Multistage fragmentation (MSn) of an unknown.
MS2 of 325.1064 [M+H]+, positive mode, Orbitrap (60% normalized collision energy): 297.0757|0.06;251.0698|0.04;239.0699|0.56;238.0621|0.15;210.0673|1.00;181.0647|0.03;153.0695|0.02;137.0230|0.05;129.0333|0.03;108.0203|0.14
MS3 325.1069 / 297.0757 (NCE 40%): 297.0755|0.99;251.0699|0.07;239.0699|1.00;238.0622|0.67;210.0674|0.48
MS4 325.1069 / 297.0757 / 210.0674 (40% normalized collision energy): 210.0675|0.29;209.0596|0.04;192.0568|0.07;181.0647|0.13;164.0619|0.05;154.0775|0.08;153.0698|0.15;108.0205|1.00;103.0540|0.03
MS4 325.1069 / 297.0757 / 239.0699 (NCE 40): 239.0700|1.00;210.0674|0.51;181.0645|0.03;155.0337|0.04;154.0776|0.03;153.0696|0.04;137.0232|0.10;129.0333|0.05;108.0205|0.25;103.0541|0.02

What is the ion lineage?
C19H17O5+, minus C2H4 gives C17H13O5+, minus C3H3O3 gives C14H10O2+
C19H17O5+, minus C2H4 gives C17H13O5+, minus C2H2O2 gives C15H11O3+
Composition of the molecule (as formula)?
C19H16O5
What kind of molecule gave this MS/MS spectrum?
Flavonoids / Flavones
What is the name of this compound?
Efloxate
Identify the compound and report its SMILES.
CCOC(=O)COc1ccc2c(=O)cc(-c3ccccc3)oc2c1
